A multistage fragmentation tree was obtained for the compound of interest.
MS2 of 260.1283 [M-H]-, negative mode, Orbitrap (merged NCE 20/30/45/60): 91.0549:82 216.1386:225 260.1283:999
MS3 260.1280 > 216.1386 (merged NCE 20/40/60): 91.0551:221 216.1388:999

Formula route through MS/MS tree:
C15H18NO3- -(CO2)-> C14H18NO-
{"formula": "C15H19NO3", "smiles": "Cc1ccccc1C(=O)NC1(C(=O)O)CCCCC1", "name": "1-(2-methylbenzamido)cyclohexane-1-carboxylic acid"}
